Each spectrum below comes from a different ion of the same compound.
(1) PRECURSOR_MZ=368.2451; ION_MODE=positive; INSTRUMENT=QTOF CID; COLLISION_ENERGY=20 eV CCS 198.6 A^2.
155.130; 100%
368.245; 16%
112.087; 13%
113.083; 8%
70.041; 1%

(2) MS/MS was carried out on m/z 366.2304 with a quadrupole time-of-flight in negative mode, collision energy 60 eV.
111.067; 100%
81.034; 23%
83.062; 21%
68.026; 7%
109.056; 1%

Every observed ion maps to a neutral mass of 367.2378 from 368.2451 as [M+H]+, 367.2377 from 366.2304 as [M-H]-.
- Formula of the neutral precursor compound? C21H29N5O
- Interpreted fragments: from the [M+H]+ precursor, 155.130 C7H15N4+; 113.083 C4H9N4+; 112.087 C5H10N3+
- Suggested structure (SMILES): c1cccc2c1CC1CCC(C2)C1NC(=O)N(C)Cc1nncn1C(C)C
